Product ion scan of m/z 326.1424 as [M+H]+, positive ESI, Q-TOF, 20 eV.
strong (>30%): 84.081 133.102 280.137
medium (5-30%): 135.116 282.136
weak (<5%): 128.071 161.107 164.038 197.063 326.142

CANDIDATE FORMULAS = C9H23N7O2S2 (-1.1 ppm), C16H23NO4S (+1.1 ppm), C11H24ClN5O2S (+3.7 ppm), C13H22ClF2N3O2 (-5.3 ppm); 37 CHNOPSFCl formulas within 10 ppm
FORMULA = C16H23NO4S
SMILES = Cc1cc(C)c(C)c(S(=O)(=O)N2CCCCC2C(=O)O)c1C
